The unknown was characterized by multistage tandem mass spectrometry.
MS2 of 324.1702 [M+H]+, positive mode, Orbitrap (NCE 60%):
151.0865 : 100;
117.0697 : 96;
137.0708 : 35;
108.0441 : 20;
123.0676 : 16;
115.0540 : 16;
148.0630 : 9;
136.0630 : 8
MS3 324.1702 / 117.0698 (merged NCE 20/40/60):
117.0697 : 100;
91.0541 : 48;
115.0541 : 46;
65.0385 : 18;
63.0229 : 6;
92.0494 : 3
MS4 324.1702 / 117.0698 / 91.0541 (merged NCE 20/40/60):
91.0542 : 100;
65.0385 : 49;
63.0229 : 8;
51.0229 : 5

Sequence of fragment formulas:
C19H22N3O2+, minus C10H13N3O2 gives C9H9+, minus C2H2 gives C7H7+
MolecularFormula: C19H21N3O2
Annotation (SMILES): c12ccccc1CC(N1CCN(c3ccnc(OC)c3)C(=O)C1)C2
